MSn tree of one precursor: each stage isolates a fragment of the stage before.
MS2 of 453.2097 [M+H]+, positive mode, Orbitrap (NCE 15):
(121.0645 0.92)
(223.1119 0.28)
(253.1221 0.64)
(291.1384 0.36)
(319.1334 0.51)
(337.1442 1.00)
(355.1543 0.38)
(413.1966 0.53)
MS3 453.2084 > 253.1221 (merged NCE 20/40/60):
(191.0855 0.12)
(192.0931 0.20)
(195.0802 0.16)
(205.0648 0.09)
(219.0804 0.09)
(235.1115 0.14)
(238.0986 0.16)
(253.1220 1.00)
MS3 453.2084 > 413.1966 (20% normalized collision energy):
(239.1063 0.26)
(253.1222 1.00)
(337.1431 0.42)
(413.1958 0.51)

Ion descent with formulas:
C24H31F2O6+ -(C7H14F2O4)-> C17H17O2+
C24H31F2O6+ -(F2H2)-> C24H29O6+
{"formula": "C24H30F2O6", "smiles": "CC1(C)OC2CC3C4CC(F)C5=CC(=O)C=CC5(C)C4(F)C(O)CC3(C)C2(C(=O)CO)O1", "name": "Fluocinolone acetonide"}
